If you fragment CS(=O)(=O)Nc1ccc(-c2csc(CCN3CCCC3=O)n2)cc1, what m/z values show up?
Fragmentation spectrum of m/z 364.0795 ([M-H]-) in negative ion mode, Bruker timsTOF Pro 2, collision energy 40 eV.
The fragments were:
# Large
148.022, 173.018, 285.094, 286.101, 364.079
# Medium
76.970, 141.046, 147.015, 188.041, 266.018, 284.087
# Small
187.033, 226.001
